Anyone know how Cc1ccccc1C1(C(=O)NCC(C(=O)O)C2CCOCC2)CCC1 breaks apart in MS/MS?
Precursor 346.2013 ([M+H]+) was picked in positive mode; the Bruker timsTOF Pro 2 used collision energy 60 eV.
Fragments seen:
77.0389	3	C6H5+
79.0541	2	C6H7+
91.0545	29	C7H7+
95.0487	4	C6H7O+
105.0702	28	C8H9+
115.0546	57	C9H7+
117.0703	100	C9H9+
128.0624	4	C10H8+
129.0700	6	C10H9+
130.0780	16	C10H10+
143.0862	3	C11H11+
145.1016	16	C11H13+
Collision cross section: 180.1
